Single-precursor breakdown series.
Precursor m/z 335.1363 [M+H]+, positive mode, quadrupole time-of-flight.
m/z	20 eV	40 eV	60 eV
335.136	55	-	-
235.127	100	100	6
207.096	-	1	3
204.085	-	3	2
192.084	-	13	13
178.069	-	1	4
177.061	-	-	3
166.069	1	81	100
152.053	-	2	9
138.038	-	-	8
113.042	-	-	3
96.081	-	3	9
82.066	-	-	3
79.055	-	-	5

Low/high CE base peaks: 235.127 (C13H19N2S+) / 166.069 (C9H12NS+).
MS2 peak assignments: 235.127 C13H19N2S+, 192.084 C11H14NS+, 166.069 C9H12NS+. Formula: C16H22N4S2. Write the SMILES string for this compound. Cc1nnc(CN2CCCC(c3nc4c(s3)CCCC4)C2)s1.
